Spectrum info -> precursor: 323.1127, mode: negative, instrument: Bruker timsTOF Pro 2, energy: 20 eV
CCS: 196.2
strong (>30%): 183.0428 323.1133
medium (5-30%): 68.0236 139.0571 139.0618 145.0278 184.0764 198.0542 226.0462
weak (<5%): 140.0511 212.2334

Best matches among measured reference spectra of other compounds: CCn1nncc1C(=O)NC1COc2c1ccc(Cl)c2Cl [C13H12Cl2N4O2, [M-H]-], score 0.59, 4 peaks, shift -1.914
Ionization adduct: [M-H]-
Provide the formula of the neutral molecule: C15H15F3N4O
Q: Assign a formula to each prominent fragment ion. 198.0542 C10H7F3N-; 184.0764 C12H10NO-; 183.0428 C10H6F3-; 139.0618 C5H7N4O-; 68.0236 C2H2N3-
Tentative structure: CC(C(=O)NC1CC1c1ccccc1C(F)(F)F)n1cncn1
Putative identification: 2-(1H-1,2,4-triazol-1-yl)-N-{2-[2-(trifluoromethyl)phenyl]cyclopropyl}propanamide
